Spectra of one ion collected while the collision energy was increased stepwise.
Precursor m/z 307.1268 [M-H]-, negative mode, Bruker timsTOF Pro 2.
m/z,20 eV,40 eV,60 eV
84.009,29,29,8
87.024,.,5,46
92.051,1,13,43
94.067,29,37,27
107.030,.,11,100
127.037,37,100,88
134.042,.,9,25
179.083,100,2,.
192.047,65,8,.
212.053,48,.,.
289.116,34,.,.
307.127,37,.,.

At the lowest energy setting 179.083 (C9H11N2O2-) is the base peak; at the highest, 107.030 (C7H4F-) is.
Fragment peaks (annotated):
289.116 C16H15F2N2O-, 212.053 C10H8F2NO2-, 192.047 C10H7FNO2-, 179.083 C9H11N2O2-, 127.037 C7H5F2-, 107.030 C7H4F-, 92.051 C6H6N-, 87.024 C7H3-
Molecular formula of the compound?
C16H18F2N2O2
SMILES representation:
N#CC1(C(=O)NCC(O)Cc2ccc(F)cc2F)CCCC1
